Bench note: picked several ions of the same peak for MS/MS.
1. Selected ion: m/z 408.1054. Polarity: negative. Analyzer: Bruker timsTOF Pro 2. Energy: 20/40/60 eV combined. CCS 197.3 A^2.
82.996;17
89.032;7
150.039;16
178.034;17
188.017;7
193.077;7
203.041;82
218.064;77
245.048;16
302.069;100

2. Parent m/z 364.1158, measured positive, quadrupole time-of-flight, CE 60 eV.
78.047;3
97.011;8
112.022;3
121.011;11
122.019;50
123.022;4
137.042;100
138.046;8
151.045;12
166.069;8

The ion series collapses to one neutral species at 363.1072 from 408.1054 as [M+HCOO]-, 363.1085 from 364.1158 as [M+H]+.
FORMULA	C17H21N3O2S2
FRAGMENTS	from the [M+H]+ precursor, 151.045 C8H9NS+; 137.042 C8H9S+; 122.019 C7H6S+; 121.011 C7H5S+; 97.011 C5H5S+
SMILES	S(C)c1ccc(CN(C)C(=O)CC(NC(N)=O)c2cccs2)cc1
